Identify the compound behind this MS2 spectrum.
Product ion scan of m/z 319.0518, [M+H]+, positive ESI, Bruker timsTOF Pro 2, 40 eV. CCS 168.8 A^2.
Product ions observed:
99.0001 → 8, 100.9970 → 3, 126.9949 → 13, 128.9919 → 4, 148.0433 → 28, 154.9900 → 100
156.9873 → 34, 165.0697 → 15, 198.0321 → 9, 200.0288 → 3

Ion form [M+H]+; neutral M computed as 319.0518 - 1.0073 = 318.0445.
Formula: C12H15ClN2O4S, +1.3 ppm, RDBE 6 (one of 88 candidates at 10 ppm).
Fragment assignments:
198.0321 C9H9ClNO2+, loss of C3H7NO2S
165.0697 C5H13N2O2S+, loss of C7H3ClO2
154.9900 C7H4ClO2+, loss of C5H12N2O2S
148.0433 C5H10NO2S+, loss of C7H6ClNO2
126.9949 C6H4ClO+, loss of C6H12N2O3S
99.0001 C5H4Cl+, loss of C7H12N2O4S
Cleaved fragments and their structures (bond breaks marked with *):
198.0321 *CCNC(=O)c1ccc(O)c(Cl)c1
165.0697 *NCCN1CCCS1(=O)=O
154.9900 *C(=O)c1ccc(O)c(Cl)c1
148.0433 *CCN1CCCS1(=O)=O
Pretty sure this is O=C(NCCN1CCCS1(=O)=O)c1ccc(O)c(Cl)c1 - formula checks out as C12H15ClN2O4S.
